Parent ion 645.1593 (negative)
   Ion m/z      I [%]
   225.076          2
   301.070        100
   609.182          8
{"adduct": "[M+Cl]-", "candidate_formulas": "C19H36FN4O15P (0.0 ppm), C20H35ClF4N8O3S2 (+0.1 ppm), C28H34O15 (+0.2 ppm), C38H33ClF2OS (-1.6 ppm); 447 CHNOPSFCl formulas within 5 ppm", "formula": "C28H34O15", "fragments": "609.182 C28H33O15-", "rdbe": "12", "class": "Flavonoids / Flavonoid glycosides", "np_class": "Shikimates and Phenylpropanoids / Flavonoids", "smiles": "COc1ccc(C2CC(=O)c3c(O)cc(OC4OC(COC5OC(C)C(O)C(O)C5O)C(O)C(O)C4O)cc3O2)cc1O", "name": "hesperidin", "main_family": "Rutaceae", "instrument": "Orbitrap ID-X", "collision_energy": "NCE 20%"}
